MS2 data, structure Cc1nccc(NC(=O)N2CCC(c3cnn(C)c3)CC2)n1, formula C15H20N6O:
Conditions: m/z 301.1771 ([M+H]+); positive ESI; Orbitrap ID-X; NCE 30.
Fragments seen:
<x>136.0504 166.1338 192.1132 84.0805 164.0819 111.0550 149.1072 244.1448 135.0913</x>
<rel_int>100 86 19 15 10 9 8 4 2</rel_int>
